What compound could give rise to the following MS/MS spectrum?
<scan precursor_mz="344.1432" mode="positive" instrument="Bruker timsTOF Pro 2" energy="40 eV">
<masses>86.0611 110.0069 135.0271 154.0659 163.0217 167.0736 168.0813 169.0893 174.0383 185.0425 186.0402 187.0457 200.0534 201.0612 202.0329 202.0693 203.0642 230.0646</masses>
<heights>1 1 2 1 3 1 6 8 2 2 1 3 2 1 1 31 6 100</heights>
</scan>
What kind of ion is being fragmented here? [M+H]+. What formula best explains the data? C18H21N3O2S. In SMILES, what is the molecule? c1ccn(-c2sc3c(c2C(=O)N2CCNC(=O)CC2)CCCC3)c1. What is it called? 1-[2-(1H-pyrrol-1-yl)-4,5,6,7-tetrahydro-1-benzothiophene-3-carbonyl]-1,4-diazepan-5-one.
